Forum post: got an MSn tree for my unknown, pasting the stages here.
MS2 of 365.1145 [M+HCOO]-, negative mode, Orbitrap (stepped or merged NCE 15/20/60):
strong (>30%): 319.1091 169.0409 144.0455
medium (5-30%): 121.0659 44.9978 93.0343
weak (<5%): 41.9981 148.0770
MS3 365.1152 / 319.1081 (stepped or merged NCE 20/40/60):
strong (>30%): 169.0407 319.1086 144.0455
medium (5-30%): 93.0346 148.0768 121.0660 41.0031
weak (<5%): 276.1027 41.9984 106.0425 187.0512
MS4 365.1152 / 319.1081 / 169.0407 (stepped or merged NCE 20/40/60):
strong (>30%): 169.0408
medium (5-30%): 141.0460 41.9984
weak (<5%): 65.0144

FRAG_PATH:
C20H17N2O5-, minus CH2O2 gives C19H15N2O3-, minus C9H10O2 gives C10H5N2O-
Q: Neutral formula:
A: C19H16N2O3
Q: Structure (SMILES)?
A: CC1Oc2ccccc2C1NC(=O)c1c[nH]c(=O)c2ccccc12
